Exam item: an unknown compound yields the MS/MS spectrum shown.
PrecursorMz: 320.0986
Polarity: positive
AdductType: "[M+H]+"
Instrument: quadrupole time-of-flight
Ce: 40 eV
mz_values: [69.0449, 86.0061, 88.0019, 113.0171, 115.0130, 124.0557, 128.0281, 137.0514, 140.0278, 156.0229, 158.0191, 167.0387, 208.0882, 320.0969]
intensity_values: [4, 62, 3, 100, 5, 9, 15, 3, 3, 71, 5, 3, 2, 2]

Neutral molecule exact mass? 319.0903. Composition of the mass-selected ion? C14H15FN5OS+. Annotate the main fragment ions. 167.0387 C6H7N4S+; 140.0278 C5H6N3S+; 137.0514 C7H6FN2+; 124.0557 C7H7FN+; 69.0449 C3H5N2+. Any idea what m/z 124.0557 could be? C7H7FN+. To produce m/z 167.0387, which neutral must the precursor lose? C8H8FNO. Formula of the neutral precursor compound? C14H14FN5OS. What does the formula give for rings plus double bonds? 10. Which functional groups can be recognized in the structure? amide, benzene ring, imidazole, aryl fluoride. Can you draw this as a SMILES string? Cc1cn2nc(N(C)CC(=O)Nc3cccc(F)c3)sc2n1.
